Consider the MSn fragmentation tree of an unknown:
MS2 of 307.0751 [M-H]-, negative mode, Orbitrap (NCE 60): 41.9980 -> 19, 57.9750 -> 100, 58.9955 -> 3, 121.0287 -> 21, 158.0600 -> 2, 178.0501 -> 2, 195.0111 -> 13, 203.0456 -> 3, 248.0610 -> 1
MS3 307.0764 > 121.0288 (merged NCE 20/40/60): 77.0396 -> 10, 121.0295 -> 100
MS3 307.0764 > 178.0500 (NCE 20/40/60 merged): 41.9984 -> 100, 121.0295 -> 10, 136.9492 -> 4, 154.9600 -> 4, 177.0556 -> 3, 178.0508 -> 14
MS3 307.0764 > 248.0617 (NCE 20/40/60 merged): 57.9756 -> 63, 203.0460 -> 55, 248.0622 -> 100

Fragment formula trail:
C14H15N2O4S- -(C7H10N2O2S)-> C7H5O2-
C14H15N2O4S- -(C5H7NOS)-> C9H8NO3-
C14H15N2O4S- -(C2H3O2)-> C12H12N2O2S-
Which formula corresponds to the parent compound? C14H16N2O4S
Propose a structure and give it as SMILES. COC(=O)c1cccc(C(=O)NC(=S)N2CCOCC2)c1
